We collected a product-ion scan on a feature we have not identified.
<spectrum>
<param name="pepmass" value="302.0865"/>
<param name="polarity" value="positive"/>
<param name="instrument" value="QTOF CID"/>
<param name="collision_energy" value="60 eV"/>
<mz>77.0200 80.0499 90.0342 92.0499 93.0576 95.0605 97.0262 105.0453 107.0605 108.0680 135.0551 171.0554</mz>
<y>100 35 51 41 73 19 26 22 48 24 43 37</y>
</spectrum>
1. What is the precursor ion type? [M+H]+
2. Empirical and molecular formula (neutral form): C11H10F3N5O2
3. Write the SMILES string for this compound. O=C(CCC(F)(F)F)Nc1ccc(-n2nn[nH]c2=O)cc1
4. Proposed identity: 4,4,4-trifluoro-N-[4-(5-oxo-4,5-dihydro-1H-1,2,3,4-tetrazol-1-yl)phenyl]butanamide
